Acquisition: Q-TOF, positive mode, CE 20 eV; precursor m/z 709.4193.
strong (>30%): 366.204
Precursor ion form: [2M+Na]+. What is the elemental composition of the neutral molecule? C21H29NO3. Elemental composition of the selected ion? C42H58N2NaO6+. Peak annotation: 366.204 C21H29NNaO3+.
